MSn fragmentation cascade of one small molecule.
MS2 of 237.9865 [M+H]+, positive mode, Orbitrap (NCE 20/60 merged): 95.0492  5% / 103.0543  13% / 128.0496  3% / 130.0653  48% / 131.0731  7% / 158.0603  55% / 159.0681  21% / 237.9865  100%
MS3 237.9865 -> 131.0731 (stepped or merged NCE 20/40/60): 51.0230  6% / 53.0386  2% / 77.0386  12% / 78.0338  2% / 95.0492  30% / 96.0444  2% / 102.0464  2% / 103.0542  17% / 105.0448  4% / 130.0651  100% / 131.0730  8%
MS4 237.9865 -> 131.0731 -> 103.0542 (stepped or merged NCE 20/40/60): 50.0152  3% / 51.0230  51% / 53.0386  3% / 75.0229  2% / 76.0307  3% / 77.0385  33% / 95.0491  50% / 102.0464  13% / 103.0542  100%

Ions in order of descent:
C10H9BrNO+ -(CBrO)-> C9H9N+ -(CH2N)-> C8H7+
1. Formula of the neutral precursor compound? C10H8BrNO
2. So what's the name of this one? Tilbroquinol
3. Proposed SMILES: Cc1cc(Br)c(O)c2ncccc12
